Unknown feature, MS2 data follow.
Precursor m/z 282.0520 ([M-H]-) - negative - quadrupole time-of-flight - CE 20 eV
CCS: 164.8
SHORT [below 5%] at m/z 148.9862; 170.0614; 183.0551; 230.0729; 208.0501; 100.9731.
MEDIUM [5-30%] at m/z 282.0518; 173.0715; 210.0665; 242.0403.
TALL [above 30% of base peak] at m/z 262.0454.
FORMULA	C12H11F2N3OS
SMILES	FC(F)c1nnc(NCc2ccc3c(c2)CCO3)s1
